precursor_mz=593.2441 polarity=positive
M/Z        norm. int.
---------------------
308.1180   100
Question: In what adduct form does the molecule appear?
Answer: [2M+Na]+
Question: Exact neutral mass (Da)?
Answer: 285.1277
Question: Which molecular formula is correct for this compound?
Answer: C16H16FN3O
Question: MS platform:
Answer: Bruker timsTOF Pro 2
Question: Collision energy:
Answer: 60 eV
Question: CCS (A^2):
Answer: 247.4
